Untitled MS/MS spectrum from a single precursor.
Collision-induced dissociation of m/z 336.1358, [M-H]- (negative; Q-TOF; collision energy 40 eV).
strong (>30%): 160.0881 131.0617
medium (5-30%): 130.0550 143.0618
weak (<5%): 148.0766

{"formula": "C19H19N3O3", "name": "4-(2-{[2-(1H-1,3-benzodiazol-2-yl)ethyl]carbamoyl}ethyl)benzoic acid", "smiles": "O=C(CCc1ccc(C(=O)O)cc1)NCCc1nc2ccccc2[nH]1"}
